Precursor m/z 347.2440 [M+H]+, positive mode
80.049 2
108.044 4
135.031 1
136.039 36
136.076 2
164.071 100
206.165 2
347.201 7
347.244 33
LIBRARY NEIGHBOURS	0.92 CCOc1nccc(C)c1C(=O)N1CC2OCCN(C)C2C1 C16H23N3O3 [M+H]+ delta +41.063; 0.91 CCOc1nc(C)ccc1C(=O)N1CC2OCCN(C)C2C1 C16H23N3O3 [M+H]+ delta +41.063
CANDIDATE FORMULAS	C19H30N4O2 (-0.4 ppm), C9H28F2N10O2 (+0.7 ppm), C19H38OS2 (+0.9 ppm), C16H31FN4O3 (-3.7 ppm), C12H27FN10O (+4.0 ppm); 9 CHNOPSFCl formulas within 5 ppm
FORMULA	C19H30N4O2
SMILES	CCOc1cc(C(=O)N2CCC(N3CCN(C)CC3)CC2)ccc1N
INSTRUMENT	Orbitrap ID-X
COLLISION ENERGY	merged NCE 20/30/45/60
